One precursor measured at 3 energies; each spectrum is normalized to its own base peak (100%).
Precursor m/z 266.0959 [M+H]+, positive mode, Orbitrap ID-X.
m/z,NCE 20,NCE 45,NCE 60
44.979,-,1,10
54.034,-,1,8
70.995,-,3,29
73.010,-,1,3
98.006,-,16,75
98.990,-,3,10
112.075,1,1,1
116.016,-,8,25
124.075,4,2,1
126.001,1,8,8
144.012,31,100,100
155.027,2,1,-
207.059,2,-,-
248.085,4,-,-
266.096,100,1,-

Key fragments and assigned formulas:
98.006 C4H4NS+
From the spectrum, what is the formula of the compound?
C12H15N3O2S
Proposed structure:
s1nc(C(=O)N2CCC3(CNC(=O)C3)C2)cc1C
